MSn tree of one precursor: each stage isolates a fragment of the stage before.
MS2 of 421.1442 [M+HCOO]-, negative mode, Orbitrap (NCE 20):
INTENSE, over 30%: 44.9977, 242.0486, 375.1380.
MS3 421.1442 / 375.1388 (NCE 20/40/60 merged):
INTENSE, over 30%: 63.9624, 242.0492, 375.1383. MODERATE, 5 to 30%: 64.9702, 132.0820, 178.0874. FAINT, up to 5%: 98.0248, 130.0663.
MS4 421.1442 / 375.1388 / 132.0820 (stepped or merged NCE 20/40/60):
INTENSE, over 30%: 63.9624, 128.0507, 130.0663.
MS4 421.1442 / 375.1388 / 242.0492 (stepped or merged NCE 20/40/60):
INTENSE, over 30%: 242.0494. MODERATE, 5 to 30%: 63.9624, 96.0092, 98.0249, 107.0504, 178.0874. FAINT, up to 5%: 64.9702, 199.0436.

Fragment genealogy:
C20H25N2O6S-, minus CH2O2 gives C19H23N2O4S-, minus C10H13NO4S gives C9H10N-
C20H25N2O6S-, minus CH2O2 gives C19H23N2O4S-, minus C9H11N gives C10H12NO4S-
{"formula": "C19H24N2O4S", "smiles": "O=C(NCC(=O)N1CCCc2ccccc21)C1CC12CCS(=O)(=O)CC2"}
